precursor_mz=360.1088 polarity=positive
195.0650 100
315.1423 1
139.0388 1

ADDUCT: [M+H]+
NEUTRAL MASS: 359.1005
FORMULA: C18H17NO7
RDBE: 11
GROUPS: ester, methoxy, benzene ring, furan
SMILES: COc1cc(C(=O)OCc2cc(-c3ccco3)on2)cc(OC)c1OC
INSTRUMENT: Orbitrap ID-X
COLLISION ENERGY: NCE 20%
